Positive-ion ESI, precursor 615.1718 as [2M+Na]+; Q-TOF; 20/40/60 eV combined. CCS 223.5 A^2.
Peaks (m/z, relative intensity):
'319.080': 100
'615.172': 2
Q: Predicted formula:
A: C15H12N4O3
Q: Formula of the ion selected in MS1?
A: C30H24N8NaO6+
